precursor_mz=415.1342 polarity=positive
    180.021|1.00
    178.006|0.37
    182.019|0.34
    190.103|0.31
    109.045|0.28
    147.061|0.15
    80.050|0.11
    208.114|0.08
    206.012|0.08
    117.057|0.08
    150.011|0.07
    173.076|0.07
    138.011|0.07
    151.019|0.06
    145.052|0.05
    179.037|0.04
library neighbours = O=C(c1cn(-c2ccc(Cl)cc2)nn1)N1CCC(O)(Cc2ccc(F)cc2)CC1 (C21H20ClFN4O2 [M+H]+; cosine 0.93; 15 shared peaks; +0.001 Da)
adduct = [M+H]+
candidate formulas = C19H25ClFN2O3P (-1.5 ppm), C21H20ClFN4O2 (+2.5 ppm), C11H20F2N8O5S (+5.7 ppm); 208 CHNOPSFCl formulas within 10 ppm
formula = C21H20ClFN4O2
fragments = 208.114 C12H15FNO+, 190.103 C12H13FN+, 147.061 C10H8F+, 109.045 C7H6F+, 80.050 C5H6N+
diagnostic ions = 109.045 = fluorobenzyl
smiles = O=C(c1cn(-c2ccc(Cl)cc2)nn1)N1CCC(O)(Cc2cccc(F)c2)CC1
instrument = Bruker timsTOF Pro 2
collision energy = 40 eV
ccs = 204.3
